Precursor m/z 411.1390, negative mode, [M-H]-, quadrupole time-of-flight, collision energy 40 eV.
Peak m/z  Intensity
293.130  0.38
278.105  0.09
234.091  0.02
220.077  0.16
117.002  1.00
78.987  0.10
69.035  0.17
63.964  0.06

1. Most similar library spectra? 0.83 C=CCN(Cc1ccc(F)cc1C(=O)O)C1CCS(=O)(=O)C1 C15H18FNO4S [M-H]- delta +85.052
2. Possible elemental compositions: C22H24N2O4S (+1.5 ppm), C19H22F2N2O6 (+4.1 ppm), C14H26ClF5N4S (-5.8 ppm), C26H16N6 (+6.4 ppm), C13H27F3N2O7S (-6.9 ppm); 174 CHNOPSFCl formulas within 10 ppm
3. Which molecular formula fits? C22H24N2O4S
4. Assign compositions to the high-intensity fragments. 293.130 C18H17N2O2-; 220.077 C15H10NO-; 117.002 C4H5O2S-; 78.987 CH3O2S-; 69.035 C4H5O-; 63.964 O2S-
5. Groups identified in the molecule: amide; sulfone; methoxy; benzene ring; indole
6. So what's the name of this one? N-(1,1-dioxo-1lambda6-thiolan-3-yl)-3-[2-(4-methoxyphenyl)-1H-indol-3-yl]propanamide
7. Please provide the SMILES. COc1ccc(-c2[nH]c3ccccc3c2CCC(=O)NC2CCS(=O)(=O)C2)cc1
